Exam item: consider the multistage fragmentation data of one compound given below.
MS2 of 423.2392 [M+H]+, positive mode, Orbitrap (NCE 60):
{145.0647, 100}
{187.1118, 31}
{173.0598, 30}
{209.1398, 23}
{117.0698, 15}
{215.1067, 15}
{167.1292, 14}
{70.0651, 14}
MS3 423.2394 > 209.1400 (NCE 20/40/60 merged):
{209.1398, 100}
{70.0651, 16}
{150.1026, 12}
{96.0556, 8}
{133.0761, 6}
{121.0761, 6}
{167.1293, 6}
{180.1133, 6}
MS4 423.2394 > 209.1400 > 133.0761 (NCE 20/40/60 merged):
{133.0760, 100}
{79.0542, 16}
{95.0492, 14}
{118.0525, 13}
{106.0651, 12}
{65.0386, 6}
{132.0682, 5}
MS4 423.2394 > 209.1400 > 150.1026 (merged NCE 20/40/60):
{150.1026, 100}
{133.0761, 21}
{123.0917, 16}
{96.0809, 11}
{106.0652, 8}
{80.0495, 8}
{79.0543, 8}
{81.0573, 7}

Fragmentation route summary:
C24H31N4O3+ -(C14H14O2)-> C10H17N4O+ -(C2H8N2O)-> C8H9N2+
C24H31N4O3+ -(C14H14O2)-> C10H17N4O+ -(C2H5NO)-> C8H12N3+
Formula: C24H30N4O3
Smiles: CC(=O)Nc1cn[nH]c1C1CCCN(C(=O)Cc2coc3cc(C)c(C(C)C)cc23)C1
